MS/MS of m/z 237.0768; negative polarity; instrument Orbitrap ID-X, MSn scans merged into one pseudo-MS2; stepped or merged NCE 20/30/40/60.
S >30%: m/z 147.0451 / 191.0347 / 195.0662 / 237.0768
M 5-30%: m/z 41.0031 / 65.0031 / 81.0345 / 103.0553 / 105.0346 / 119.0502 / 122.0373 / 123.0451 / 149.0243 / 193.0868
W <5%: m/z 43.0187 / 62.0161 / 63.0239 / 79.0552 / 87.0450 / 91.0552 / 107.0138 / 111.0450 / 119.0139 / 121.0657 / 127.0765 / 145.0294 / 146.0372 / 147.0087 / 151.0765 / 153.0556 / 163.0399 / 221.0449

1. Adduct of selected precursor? [M-H]-
2. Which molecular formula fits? C12H14O5
3. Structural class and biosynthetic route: Polyketides; Aromatic polyketides; Aromatic polyketides with side chains
4. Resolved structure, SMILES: CCOC(=O)Cc1cc(O)cc(O)c1C(C)=O
5. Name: Curvulin
6. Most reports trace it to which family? Pleosporaceae
